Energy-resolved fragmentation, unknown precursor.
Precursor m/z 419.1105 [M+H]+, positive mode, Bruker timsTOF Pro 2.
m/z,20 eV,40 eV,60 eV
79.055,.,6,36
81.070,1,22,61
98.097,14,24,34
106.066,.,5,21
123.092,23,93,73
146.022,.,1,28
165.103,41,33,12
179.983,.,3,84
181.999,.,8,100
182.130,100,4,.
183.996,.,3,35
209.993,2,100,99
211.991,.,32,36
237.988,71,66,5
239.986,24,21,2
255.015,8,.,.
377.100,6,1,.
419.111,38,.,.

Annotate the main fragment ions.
237.988 C8H4ClF3NO2+; 209.993 C7H4ClF3NO+; 181.999 C6H4ClF3N+; 179.983 C6H2ClF3N+; 146.022 C6H3F3N+; 98.097 C6H12N+; 81.070 C6H9+; 79.055 C6H7+
Based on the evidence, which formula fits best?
C17H18ClF3N4O3
Q: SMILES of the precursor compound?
Cc1nc(C2(NC(=O)Cn3cc(C(F)(F)F)cc(Cl)c3=O)CCCCC2)no1
